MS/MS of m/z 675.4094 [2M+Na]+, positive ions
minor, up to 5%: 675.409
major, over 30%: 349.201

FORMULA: C19H26N4O
FRAGMENTS: 349.201 C19H26N4NaO+
INSTRUMENT: Bruker timsTOF Pro 2
COLLISION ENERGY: stepped 20/40/60 eV
CCS: 290.0
